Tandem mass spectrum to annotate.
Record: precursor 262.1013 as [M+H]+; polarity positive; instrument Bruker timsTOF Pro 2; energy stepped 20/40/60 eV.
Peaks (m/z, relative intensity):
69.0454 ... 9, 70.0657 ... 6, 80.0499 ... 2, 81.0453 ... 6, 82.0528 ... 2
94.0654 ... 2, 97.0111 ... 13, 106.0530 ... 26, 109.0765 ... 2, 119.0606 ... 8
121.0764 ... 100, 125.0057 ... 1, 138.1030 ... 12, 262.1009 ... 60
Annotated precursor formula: C13H16N3OS+
Q: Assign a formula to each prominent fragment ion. 138.1030 C7H12N3+; 121.0764 C7H9N2+; 119.0606 C7H7N2+; 106.0530 C6H6N2+; 97.0111 C5H5S+; 81.0453 C4H5N2+; 70.0657 C4H8N+; 69.0454 C3H5N2+
What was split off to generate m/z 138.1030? C6H4OS
Characteristic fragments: 70.0657 = pyrrolinium (proline/pyrrolidine immonium)
Molecular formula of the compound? C13H15N3OS
Functional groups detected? amide, pyrrolidine, thiophene, imidazole
Top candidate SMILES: C(C(=O)N1CCCC1c1ncc[nH]1)c1cccs1
